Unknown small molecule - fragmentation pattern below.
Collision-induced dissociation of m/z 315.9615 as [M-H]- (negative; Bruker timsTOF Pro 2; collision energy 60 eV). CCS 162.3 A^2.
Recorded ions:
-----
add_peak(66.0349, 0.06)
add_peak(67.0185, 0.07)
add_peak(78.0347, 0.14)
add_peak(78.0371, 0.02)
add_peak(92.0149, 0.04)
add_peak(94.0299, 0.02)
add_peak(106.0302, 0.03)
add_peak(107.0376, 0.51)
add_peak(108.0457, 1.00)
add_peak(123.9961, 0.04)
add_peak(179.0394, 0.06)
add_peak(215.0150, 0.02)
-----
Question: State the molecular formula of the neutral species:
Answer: C12H9Cl2NO3S
Question: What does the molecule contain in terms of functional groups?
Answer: phenol; aniline nitrogen; sulfonamide; benzene ring; aryl chloride
Question: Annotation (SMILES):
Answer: O=S(=O)(Nc1cccc(O)c1)c1cc(Cl)ccc1Cl
Question: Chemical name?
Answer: 2,5-dichloro-N-(3-hydroxyphenyl)benzene-1-sulfonamide
